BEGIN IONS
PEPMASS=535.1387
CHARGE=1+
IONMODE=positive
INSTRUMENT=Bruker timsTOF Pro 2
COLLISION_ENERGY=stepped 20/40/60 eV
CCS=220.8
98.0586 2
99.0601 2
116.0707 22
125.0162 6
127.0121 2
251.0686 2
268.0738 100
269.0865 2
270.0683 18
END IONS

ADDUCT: [2M+H]+
FORMULA: C13H14ClNO3
SMILES: O=C(O)C1CCN(C(=O)Cc2cccc(Cl)c2)C1
